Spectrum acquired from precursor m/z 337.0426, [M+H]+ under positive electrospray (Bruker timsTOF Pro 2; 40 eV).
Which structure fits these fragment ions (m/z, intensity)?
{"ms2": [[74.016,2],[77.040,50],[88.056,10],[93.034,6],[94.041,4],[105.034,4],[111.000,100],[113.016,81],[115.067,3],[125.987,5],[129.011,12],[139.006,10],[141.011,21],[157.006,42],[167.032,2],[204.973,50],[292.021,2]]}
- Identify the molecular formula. C12H14ClFN2O4S
- Structure, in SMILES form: COc1ccc(Cl)cc1S(=O)(=O)N1CC(F)CC1C(N)=O
